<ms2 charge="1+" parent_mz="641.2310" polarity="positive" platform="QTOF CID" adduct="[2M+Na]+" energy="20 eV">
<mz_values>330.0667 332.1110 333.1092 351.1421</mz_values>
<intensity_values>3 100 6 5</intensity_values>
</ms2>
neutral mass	309.1212
formula	C15H19NO6
